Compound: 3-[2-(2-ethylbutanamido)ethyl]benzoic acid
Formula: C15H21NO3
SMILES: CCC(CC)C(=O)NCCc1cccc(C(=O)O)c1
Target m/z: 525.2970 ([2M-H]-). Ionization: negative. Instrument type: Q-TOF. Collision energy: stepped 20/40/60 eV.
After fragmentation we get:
Peak: 91.055 / 4
Peak: 114.092 / 14
Peak: 218.155 / 7
Peak: 262.145 / 100
